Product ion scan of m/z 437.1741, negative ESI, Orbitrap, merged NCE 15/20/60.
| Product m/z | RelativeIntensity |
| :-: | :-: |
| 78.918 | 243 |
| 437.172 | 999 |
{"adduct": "[M+Cl]-", "candidate_formulas": "C19H27ClN8 (-0.1 ppm), C24H34OS2 (-1.0 ppm), C23H30O6 (+1.1 ppm), C21H35FO2S2 (-3.9 ppm), C24H31FO2S (+4.5 ppm); 48 CHNOPSFCl formulas within 5 ppm", "formula": "C23H30O6"}
